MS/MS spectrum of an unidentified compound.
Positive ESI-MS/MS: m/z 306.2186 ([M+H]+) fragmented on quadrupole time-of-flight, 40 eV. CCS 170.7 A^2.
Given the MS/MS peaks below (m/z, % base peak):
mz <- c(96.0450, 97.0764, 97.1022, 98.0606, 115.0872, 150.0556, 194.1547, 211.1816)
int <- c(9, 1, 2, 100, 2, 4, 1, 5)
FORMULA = C17H27N3O2
SMILES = O=C(CCn1ccccc1=O)NCCNC1CCCCCC1
